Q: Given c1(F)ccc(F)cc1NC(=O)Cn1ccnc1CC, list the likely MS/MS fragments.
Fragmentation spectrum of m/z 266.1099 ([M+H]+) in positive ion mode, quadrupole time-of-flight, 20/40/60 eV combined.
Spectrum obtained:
Tall [>30%]: 109.076 [C6H9N2+] 266.111 [C13H14F2N3O+]
Medium [5-30%]: 81.045 [C4H5N2+] 82.052 [C4H6N2+] 95.029 [C6H4F+] 97.076 [C5H9N2+] 142.047 [C7H6F2N+]
Short [<5%]: 69.045 [C3H5N2+] 75.023 [C6H3+] 95.060 [C5H7N2+] 101.020 114.028 [C6H4F2+] 115.035 [C6H5F2+] 122.040 [C7H5FN+] 128.031 [C6H4F2N+] 137.072 [C7H9N2O+]
Collision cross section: 160.3
